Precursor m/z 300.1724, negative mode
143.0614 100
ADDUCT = [M-H]-
CANDIDATE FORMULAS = C12H26F3N3S (-0.9 ppm), C17H23N3O2 (+2.2 ppm), C12H24ClN7 (+5.0 ppm); 15 CHNOPSFCl formulas within 10 ppm
FORMULA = C17H23N3O2
FRAGMENTS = 143.0614 C9H7N2-
SMILES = CC(C)C(O)CNC(=O)C(C)n1ccnc1-c1ccccc1
INSTRUMENT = Bruker timsTOF Pro 2
COLLISION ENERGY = 60 eV
CCS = 176.4
